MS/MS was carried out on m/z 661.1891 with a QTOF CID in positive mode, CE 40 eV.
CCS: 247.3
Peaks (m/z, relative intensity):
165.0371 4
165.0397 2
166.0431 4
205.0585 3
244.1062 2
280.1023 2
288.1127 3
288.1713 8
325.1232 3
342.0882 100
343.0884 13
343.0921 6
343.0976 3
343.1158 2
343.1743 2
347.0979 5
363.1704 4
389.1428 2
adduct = [2M+Na]+
formula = C15H17N3O3S
smiles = CSc1ccc(C)c(C(=O)N2CCOCC2c2ncon2)c1
